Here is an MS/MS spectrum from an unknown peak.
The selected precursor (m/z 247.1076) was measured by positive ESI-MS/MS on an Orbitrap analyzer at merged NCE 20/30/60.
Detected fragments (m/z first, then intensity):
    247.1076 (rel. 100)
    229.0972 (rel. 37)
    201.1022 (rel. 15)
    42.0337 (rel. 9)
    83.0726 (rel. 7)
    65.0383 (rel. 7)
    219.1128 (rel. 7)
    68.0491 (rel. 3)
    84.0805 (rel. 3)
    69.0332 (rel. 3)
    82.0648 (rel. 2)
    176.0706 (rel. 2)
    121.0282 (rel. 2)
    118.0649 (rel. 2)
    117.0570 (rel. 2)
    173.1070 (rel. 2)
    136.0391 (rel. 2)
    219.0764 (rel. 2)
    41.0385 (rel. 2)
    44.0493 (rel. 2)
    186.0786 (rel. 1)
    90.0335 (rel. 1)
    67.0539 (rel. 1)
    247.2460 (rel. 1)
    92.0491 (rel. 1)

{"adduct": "[M+H]+", "neutral_mass": "246.1004", "neutral_losses": "H2O (water) to 229.0972; CO (carbon monoxide) to 219.1128; CH2O2 (formic acid (or H2O + CO)) to 201.1022", "formula": "C13H14N2O3", "groups": "carboxylic acid, methoxy, benzene ring, pyrazole", "smiles": "COc1ccc(C(=O)O)cc1-n1nc(C)cc1C"}
